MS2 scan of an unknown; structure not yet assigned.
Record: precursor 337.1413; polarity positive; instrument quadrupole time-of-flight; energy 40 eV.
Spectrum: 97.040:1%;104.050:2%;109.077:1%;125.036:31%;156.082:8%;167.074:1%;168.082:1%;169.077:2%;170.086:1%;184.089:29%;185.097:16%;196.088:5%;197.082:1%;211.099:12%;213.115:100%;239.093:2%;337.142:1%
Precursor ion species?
[M+H]+
Chemical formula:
C17H16N6O2
Enter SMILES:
Cn1cc(C(=O)N2CCc3nnc(-c4ccncc4)cc3C2)[nH]c1=O
Which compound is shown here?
1-methyl-4-[3-(pyridin-4-yl)-5H,6H,7H,8H-pyrido[4,3-c]pyridazine-6-carbonyl]-2,3-dihydro-1H-imidazol-2-one
